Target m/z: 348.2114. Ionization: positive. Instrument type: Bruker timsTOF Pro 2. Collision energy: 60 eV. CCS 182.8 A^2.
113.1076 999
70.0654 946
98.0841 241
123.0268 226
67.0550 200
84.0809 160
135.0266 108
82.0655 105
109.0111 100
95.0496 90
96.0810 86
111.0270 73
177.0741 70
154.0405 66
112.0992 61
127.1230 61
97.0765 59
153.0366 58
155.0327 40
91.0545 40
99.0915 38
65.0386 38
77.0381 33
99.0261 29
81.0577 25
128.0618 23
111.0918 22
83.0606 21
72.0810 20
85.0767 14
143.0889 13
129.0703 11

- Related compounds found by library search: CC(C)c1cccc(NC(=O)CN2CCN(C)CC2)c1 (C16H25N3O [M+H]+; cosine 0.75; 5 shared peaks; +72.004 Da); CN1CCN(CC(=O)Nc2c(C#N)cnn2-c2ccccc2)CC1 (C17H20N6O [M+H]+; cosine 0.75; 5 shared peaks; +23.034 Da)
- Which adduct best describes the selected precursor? [M+H]+
- Candidate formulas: C17H34NO2PS (-1.9 ppm), C19H29N3OS (+2.9 ppm), C11H25N9O4 (+3.4 ppm), C18H28F3NO2 (-8.9 ppm), C19H26FN3O2 (+9.3 ppm); 27 CHNOPSFCl formulas within 10 ppm
- Give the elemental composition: C19H29N3OS
- From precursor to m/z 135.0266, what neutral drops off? C11H23N3O
- Tentative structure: CN1CCN(C)C(CNC(=O)C2(Sc3ccccc3)CCCC2)C1
- Compound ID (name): N-[(1,4-dimethylpiperazin-2-yl)methyl]-1-(phenylsulfanyl)cyclopentane-1-carboxamide
